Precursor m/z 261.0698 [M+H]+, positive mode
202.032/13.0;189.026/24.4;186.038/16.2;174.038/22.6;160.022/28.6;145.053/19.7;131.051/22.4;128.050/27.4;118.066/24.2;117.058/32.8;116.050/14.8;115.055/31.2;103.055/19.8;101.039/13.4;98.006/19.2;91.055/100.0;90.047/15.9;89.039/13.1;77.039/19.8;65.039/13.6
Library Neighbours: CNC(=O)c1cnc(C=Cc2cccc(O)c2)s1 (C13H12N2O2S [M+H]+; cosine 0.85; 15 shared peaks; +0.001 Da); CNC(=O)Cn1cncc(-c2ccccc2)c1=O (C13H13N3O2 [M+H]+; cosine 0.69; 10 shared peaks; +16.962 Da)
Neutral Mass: 260.0619
Candidate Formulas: C13H12N2O2S (+2.2 ppm), C10H10F6O (-4.1 ppm), C10H10F2N2O4 (+6.4 ppm), C7H15Cl2FN4O (+7.0 ppm), C14H13O3P (+8.8 ppm); 36 CHNOPSFCl formulas within 10 ppm
Formula: C13H12N2O2S
Fragments: 174.038 C10H8NS+; 91.055 C7H7+; 77.039 C6H5+
Smiles: CNC(=O)c1cnc(C=Cc2ccc(O)cc2)s1
Name: 2-[2-(4-hydroxyphenyl)ethenyl]-N-methyl-1,3-thiazole-5-carboxamide
Instrument: Bruker timsTOF Pro 2
Collision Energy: 60 eV
Ccs: 161.6
